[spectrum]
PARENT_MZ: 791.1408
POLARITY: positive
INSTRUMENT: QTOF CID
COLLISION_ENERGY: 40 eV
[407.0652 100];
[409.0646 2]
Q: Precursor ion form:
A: [2M+Na]+
Q: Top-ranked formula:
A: C17H15F3N2O3S
Q: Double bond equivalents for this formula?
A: 10
